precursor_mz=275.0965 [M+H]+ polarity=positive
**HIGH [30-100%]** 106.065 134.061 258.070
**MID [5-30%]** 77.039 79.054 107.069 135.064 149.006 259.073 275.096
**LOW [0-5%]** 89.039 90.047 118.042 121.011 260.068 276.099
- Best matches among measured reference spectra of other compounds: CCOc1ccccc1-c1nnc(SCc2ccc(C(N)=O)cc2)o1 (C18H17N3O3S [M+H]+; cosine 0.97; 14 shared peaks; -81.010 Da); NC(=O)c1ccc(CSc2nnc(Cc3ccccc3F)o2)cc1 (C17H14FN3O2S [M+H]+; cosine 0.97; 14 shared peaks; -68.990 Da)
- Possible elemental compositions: C8H17F2N2O4P (-0.6 ppm), C13H14N4OS (+1.4 ppm), C8H18O10 (-2.8 ppm), C15H15ClN2O (+7.1 ppm); 32 CHNOPSFCl formulas within 10 ppm
- Suggest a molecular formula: C13H14N4OS
- Looking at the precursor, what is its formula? C13H15N4OS+
- Product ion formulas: 258.070 C13H12N3OS+, 134.061 C8H8NO+, 106.065 C7H8N+, 79.054 C6H7+, 77.039 C6H5+
- Structure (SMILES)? NC(=O)c1ccc(CSc2nnc(C3CC3)[nH]2)cc1
- Which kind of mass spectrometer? Bruker timsTOF Pro 2
- Collision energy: 20/40/60 eV combined
- CCS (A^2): 158.6
